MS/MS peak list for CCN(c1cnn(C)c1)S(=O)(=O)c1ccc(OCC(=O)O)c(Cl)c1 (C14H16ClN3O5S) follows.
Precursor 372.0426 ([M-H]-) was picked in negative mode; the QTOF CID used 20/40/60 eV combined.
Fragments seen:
125.9875:48.3
141.9824:34.5
189.9498:37.0
314.0371:100.0
